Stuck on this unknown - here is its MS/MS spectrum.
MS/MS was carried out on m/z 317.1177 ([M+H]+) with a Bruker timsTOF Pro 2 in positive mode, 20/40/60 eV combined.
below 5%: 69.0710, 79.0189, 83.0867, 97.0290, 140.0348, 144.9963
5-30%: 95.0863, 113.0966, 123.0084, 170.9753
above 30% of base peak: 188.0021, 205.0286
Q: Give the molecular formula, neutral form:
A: C13H20N2O5S
Q: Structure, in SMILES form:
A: CCC1(NC(=O)c2cc(S(N)(=O)=O)c(C)o2)CCOCC1
